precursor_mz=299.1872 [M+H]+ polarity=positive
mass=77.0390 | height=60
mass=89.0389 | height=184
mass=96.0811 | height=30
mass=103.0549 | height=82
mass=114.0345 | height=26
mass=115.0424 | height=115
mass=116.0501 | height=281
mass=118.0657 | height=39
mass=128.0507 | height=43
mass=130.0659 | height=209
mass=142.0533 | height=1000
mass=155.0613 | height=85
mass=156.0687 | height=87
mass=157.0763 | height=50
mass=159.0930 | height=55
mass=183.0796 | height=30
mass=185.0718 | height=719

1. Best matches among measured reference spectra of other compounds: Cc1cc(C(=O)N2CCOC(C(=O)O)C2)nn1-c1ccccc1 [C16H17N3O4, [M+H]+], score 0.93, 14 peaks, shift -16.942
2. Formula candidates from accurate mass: C17H22N4O (+1.9 ppm), C13H27FO6 (+2.5 ppm), C16H26O5 (+6.4 ppm), C13H28ClFN2O2 (-8.1 ppm), C14H26N4OS (-9.4 ppm); 18 CHNOPSFCl formulas within 10 ppm
3. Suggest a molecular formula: C17H22N4O
4. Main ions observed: 185.0718 C11H9N2O+, 159.0930 C10H11N2+, 157.0763 C10H9N2+, 156.0687 C10H8N2+, 155.0613 C10H7N2+, 142.0533 C9H6N2+, 128.0507 C9H6N+, 77.0390 C6H5+
5. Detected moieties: amide, tertiary amine, benzene ring, pyrrolidine, pyrazole
6. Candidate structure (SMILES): Cc1cc(C(=O)NCC2CCN(C)C2)nn1-c1ccccc1
7. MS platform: Bruker timsTOF Pro 2
8. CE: 60 eV
9. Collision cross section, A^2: 178.6
